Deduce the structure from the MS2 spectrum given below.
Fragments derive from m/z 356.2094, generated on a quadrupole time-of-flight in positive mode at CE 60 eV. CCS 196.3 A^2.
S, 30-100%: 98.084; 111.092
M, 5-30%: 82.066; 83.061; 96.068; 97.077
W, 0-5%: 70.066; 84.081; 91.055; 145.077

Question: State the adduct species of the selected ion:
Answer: [M+H]+
Question: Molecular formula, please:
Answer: C19H25N5O2
Question: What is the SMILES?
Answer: Cc1ccc(-c2noc(CN3CCN(CC(=O)NC4CC4)CC3)n2)cc1
